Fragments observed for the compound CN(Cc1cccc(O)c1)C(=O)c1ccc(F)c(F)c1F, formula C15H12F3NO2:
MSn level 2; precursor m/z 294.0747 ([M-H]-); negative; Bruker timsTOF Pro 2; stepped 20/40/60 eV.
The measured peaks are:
111.0057 [0.36] "C6HF2-"
131.0118 [0.64] "C6H2F3-"
216.0387 [0.04]
239.0395 [0.09] "C14H6FNO2-"
244.0341 [0.15] "C14H6F2O2-"
254.0625 [0.06] "C15H9FNO2-"
274.0692 [1.00] "C15H10F2NO2-"
294.0756 [0.07] "C15H11F3NO2-"
